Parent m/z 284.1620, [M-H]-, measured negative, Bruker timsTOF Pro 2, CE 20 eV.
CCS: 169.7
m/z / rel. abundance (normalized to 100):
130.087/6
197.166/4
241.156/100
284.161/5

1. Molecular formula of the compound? C13H23N3O4
2. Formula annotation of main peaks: 241.156 C12H21N2O3-, 197.166 C11H21N2O-, 130.087 C6H12NO2-
3. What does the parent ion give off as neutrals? CHNO (isocyanic acid) to 241.156
4. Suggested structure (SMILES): CC(C)CC(NC(=O)C1CCCN(C(N)=O)C1)C(=O)O
5. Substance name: (2S)-2-[(1-carbamoylpiperidin-3-yl)formamido]-4-methylpentanoic acid
